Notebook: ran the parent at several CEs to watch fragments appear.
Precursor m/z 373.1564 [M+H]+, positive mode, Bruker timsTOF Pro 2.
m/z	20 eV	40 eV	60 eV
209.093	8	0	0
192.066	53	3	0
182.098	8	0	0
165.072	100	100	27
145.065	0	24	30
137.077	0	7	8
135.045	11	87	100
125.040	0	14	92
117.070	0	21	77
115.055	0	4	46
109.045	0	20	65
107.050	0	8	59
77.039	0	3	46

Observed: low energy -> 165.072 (C10H10FO+) base peak; high energy -> 135.045 (C8H7O2+) base peak.
FRAGMENTS: 165.072 C10H10FO+, 145.065 C10H9O+, 135.045 C8H7O2+, 125.040 C7H6FO+, 117.070 C9H9+, 115.055 C9H7+, 109.045 C7H6F+, 107.050 C7H7O+
FORMULA: C20H21FN2O4
SMILES: COc1cccc(C(=O)NCC(=O)NC2CCCOc3c(F)cccc32)c1
